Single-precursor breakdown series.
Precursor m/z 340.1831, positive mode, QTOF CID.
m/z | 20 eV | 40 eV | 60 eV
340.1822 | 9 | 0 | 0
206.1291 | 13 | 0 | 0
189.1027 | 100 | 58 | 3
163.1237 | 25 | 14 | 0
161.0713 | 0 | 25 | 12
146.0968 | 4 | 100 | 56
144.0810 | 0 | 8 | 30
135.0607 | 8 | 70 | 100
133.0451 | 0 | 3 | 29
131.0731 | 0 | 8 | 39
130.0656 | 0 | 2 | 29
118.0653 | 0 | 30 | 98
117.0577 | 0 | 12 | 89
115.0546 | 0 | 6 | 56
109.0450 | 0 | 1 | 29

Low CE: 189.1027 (C11H13N2O+) most intense. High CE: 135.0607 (C9H8F+) most intense.
How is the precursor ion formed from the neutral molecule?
[M+H]+
List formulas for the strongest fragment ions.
206.1291 C11H16N3O+; 189.1027 C11H13N2O+; 161.0713 C9H9N2O+; 146.0968 C10H12N+; 144.0810 C10H10N+; 135.0607 C9H8F+; 133.0451 C9H6F+; 131.0731 C9H9N+
Molecular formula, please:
C20H22FN3O
Give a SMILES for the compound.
O=C(NCC1(c2ccccn2)CCC1)NC1CCc2cc(F)ccc21
Name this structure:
1-(5-fluoro-2,3-dihydro-1H-inden-1-yl)-3-{[1-(pyridin-2-yl)cyclobutyl]methyl}urea
